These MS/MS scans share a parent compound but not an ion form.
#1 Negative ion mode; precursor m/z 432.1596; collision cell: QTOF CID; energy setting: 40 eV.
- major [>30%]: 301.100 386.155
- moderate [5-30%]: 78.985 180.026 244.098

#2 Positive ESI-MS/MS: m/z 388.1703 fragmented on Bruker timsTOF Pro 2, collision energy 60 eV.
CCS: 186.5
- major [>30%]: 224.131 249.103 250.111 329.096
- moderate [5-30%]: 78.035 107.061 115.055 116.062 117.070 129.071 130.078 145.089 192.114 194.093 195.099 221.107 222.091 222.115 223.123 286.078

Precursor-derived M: 387.1614 from 432.1596 as [M+HCOO]-, 387.1630 from 388.1703 as [M+H]+.
Question: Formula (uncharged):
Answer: C20H25N3O3S
Question: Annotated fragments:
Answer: from the [M+HCOO]- precursor, 386.155 C20H24N3O3S-, 78.985 CH3O2S-
Question: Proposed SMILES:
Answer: CCCNC(=O)c1ccc(N2CCc3ccc(S(C)(=O)=O)cc3CC2)nc1
Question: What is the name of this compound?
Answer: 6-(7-methanesulfonyl-2,3,4,5-tetrahydro-1H-3-benzazepin-3-yl)-N-propylpyridine-3-carboxamide
